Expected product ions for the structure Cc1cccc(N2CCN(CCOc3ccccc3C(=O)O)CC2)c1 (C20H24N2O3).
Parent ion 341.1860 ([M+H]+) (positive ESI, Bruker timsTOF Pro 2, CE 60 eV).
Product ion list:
over 30%: 91.055,118.066,134.097
5 to 30%: 84.081,117.058,121.029,130.066,131.061,131.073,132.081,144.081,145.084,146.097,159.092,173.108,174.115
CCS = 184.2
